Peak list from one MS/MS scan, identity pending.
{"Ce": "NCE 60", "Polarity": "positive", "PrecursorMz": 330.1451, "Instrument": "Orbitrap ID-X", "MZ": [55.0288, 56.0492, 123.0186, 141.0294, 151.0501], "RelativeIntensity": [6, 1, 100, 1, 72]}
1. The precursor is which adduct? [M+H]+
2. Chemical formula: C17H19N3O4
3. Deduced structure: COC(=O)C(Cc1ccccc1)NC(=O)c1cnn2c1OCCC2
